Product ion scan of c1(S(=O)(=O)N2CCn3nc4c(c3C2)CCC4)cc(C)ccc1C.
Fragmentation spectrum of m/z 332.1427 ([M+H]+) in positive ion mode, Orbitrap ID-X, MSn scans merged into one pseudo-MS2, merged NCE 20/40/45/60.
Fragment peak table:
m/z  RelativeIntensity  label
332.143  1.00  C17H22N3O2S+
162.102  0.46  C9H12N3+
135.092  0.28  C8H11N2+
105.070  0.23  C8H9+
133.076  0.12  C8H9N2+
123.080  0.10
134.084  0.09  C8H10N2+
51.023  0.08
77.038  0.08  C6H5+
136.099  0.08  C8H12N2+
95.049  0.07
79.054  0.06
